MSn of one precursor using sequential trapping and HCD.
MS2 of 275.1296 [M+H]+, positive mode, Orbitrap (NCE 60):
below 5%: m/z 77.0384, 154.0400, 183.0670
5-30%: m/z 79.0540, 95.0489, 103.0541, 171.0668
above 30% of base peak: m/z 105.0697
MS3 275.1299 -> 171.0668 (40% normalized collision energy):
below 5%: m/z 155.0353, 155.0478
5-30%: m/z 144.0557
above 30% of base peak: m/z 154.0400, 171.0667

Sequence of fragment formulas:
C17H15N4+ -(C8H8)-> C9H7N4+
formula: C17H14N4
name: Senexin A
smiles: N#Cc1ccc2ncnc(NCCc3ccccc3)c2c1
